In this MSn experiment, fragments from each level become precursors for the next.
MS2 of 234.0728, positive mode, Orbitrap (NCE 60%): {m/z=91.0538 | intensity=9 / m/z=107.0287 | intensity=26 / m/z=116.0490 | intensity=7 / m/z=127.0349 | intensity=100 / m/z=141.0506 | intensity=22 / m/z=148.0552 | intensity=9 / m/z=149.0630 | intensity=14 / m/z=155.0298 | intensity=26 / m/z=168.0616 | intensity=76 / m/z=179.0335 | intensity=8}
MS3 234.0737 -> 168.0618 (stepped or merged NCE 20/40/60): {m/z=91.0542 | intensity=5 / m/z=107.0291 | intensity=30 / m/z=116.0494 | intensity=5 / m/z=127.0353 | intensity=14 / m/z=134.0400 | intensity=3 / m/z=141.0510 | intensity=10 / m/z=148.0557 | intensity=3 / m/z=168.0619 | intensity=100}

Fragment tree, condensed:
C10H11F3NO2+ -(CH3FO2)-> C9H8F2N+
In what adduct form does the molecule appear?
[M+H]+
Which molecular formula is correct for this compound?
C10H10F3NO2
Can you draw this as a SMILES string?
CNC(C(=O)O)c1ccccc1C(F)(F)F
Exam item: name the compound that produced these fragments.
2-(methylamino)-2-[2-(trifluoromethyl)phenyl]acetic acid
